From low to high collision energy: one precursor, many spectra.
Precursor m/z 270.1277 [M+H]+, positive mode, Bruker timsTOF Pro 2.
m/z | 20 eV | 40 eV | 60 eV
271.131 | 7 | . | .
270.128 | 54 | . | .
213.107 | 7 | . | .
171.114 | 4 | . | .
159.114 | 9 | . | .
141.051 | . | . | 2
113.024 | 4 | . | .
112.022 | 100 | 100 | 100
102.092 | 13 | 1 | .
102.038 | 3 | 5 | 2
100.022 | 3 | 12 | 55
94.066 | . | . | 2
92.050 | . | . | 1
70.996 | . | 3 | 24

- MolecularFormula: C12H19N3O2S
- SMILES: Cc1ncc(CN(C)C(=O)NCC2CCCO2)s1
